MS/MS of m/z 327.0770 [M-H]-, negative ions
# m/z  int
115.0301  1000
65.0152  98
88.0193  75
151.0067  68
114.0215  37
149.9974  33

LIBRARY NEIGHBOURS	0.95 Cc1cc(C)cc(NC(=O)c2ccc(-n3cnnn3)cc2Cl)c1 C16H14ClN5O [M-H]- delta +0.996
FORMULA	C15H13ClN6O
FRAGMENTS	115.0301 C7H3N2-, 114.0215 C7H2N2-, 88.0193 C6H2N-
SMILES	Cc1ccc(NC(=O)c2ccc(-n3cnnn3)cc2Cl)c(C)n1
INSTRUMENT	Bruker timsTOF Pro 2
COLLISION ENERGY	60 eV
CCS	179.8
